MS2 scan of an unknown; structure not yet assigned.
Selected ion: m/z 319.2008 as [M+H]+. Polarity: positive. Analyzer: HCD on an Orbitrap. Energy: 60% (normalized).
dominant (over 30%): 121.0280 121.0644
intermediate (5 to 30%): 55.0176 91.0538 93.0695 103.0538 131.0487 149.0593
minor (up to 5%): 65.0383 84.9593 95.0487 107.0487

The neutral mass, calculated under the [M+H]+ assumption, is 319.2008 - 1.0073 = 318.1935 Da.
For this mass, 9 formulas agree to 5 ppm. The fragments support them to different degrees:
C12H27N6O2P +0.7 ppm, 55%
C11H23FN8O2 +2.3 ppm, 55%
C18H26N2O3 -2.6 ppm, 98%
Fragments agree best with C18H26N2O3, which has 7 rings plus double bonds and a -2.6 ppm error.
Going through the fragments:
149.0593 C9H9O2+, loss of C9H18N2O
131.0487 C9H7O+, loss of C9H20N2O2
121.0644 C8H9O+, loss of C10H18N2O2
121.0280 C7H5O2+, loss of C11H22N2O
93.0695 C7H9+, loss of C11H18N2O3
Parts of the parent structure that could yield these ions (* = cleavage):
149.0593 *C(=O)c1ccccc1OCC
121.0644 *c1ccccc1OCC
121.0280 *Oc1ccccc1C(*)=O
Assigned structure CCOc1ccccc1C(=O)N1CCN(CC(O)C2CC2)CC1; molecular formula C18H26N2O3.
